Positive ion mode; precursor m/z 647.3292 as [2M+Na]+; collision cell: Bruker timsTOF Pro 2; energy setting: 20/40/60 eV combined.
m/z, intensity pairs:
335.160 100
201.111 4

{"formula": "C16H20N6O", "fragments": "335.160 C16H20N6NaO+; 201.111 C9H14N4Na+", "smiles": "O=C(NCC1CCCN1c1cccnn1)c1cc(C2CC2)[nH]n1"}
